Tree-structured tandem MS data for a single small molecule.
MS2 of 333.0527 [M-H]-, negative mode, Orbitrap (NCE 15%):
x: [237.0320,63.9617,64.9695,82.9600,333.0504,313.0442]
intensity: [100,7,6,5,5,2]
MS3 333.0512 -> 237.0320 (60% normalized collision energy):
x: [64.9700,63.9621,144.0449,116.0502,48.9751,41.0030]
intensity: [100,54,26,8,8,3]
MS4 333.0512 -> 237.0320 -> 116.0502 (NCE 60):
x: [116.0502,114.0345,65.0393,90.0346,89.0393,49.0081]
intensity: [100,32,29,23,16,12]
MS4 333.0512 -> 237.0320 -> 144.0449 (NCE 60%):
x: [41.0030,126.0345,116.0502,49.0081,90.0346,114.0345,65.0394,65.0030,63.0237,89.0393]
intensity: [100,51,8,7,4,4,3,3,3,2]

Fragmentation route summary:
C13H12F3N2O3S- -(C5H4O2)-> C8H8F3N2OS- -(F3H2NOS)-> C8H6N-
1. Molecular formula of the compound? C13H13F3N2O3S
2. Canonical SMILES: O=S(=O)(CCC(F)(F)F)NCc1cncc(-c2ccco2)c1
